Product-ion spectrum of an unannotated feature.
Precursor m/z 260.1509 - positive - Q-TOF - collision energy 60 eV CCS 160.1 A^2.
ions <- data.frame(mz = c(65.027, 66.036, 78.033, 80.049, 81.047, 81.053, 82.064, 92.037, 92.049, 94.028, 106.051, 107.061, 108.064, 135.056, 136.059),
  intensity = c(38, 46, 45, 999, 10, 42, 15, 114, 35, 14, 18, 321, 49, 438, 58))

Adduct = [M+H]+
Formula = C13H17N5O
Smiles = CNc1ccc(C(=O)NC(C)Cn2cccn2)cn1
